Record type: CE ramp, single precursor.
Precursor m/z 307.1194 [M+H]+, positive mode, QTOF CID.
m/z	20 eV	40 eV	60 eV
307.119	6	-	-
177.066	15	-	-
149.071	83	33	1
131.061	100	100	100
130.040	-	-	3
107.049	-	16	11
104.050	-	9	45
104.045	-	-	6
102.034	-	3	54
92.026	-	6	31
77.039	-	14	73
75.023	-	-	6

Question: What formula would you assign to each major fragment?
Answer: 177.066 C9H9N2O2+; 149.071 C8H9N2O+; 131.061 C8H7N2+; 107.049 C7H7O+; 104.050 C7H6N+; 102.034 C7H4N+; 77.039 C6H5+
Question: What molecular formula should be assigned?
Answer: C17H14N4O2
Question: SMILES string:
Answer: COc1cccc(-c2noc(CNc3ccc(C#N)cc3)n2)c1
